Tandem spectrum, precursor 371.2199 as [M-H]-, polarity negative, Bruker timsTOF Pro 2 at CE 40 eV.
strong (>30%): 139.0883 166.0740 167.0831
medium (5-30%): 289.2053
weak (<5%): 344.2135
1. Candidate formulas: C19H28N6O2 (-0.5 ppm), C13H34Cl2N8 (-3.1 ppm), C27H29F (+5.0 ppm), C13H30F2N6O4 (-6.7 ppm), C17H35F2O4P (+8.3 ppm); 42 CHNOPSFCl formulas within 10 ppm
2. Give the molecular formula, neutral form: C19H28N6O2
3. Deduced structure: CC(C)Cn1nnc2c1CC(c1nc(CC(=O)NC3CCCC3)no1)CC2
